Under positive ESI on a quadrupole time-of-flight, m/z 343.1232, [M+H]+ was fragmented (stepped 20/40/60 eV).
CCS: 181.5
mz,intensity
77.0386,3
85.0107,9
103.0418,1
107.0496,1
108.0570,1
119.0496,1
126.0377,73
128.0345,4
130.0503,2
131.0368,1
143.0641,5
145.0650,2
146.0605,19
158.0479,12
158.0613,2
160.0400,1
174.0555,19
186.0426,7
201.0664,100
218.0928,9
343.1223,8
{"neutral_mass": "342.1150", "formula": "C17H18N4O2S", "smiles": "COc1ccc(-c2n[nH]cc2C(=O)NC(C)c2csc(C)n2)cc1"}
